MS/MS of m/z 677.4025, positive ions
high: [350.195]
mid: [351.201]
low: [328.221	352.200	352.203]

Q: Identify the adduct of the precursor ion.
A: [2M+Na]+
Q: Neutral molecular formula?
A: C18H25N5O
Q: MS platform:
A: Bruker timsTOF Pro 2
Q: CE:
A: stepped 20/40/60 eV
